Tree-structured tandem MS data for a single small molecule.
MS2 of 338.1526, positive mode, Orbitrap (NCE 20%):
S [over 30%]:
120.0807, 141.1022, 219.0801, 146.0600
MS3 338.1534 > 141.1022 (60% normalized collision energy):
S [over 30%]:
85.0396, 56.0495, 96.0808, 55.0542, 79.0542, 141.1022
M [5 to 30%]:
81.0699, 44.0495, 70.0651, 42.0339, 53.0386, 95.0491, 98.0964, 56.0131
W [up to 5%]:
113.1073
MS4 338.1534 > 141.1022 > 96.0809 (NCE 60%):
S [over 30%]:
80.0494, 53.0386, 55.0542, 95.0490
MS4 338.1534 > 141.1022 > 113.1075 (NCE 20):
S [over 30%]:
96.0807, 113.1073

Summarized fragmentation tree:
C16H24N3O3S+ -(C9H11NO2S)-> C7H13N2O+ -(CH3NO)-> C6H10N+
C16H24N3O3S+ -(C9H11NO2S)-> C7H13N2O+ -(CO)-> C6H13N2+
Adduct	[M+H]+
Formula	C16H23N3O3S
Smiles	CS(=O)(=O)NCC1CCCCN1C(=O)N1CCc2ccccc21
